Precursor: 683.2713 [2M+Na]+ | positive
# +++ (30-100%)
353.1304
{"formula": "C18H22N2O2S", "smiles": "CC(C)(C)c1nc(CC(=O)N2CC(CO)c3ccccc32)cs1", "instrument": "Bruker timsTOF Pro 2", "collision_energy": "60 eV", "ccs": "247.4"}
